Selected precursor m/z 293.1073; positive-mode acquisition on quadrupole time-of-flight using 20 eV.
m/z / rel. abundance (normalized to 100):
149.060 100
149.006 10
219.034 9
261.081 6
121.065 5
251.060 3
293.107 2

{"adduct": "[M+H]+", "neutral_mass": "292.0994", "precursor_ion": "C13H17N4O2S+", "fragments": "261.081 C12H13N4OS+, 219.034 C9H7N4OS+, 149.060 C9H9O2+, 149.006 C8H5OS+, 121.065 C8H9O+", "neutral_losses": "CH4O (methanol) to 261.081", "formula": "C13H16N4O2S", "rdbe": "8", "groups": "ester; methoxy; thioether; benzene ring", "smiles": "COC(=O)c1ccc(CSc2nnnn2C(C)C)cc1", "name": "methyl 4-({[1-(propan-2-yl)-1H-1,2,3,4-tetrazol-5-yl]sulfanyl}methyl)benzoate"}
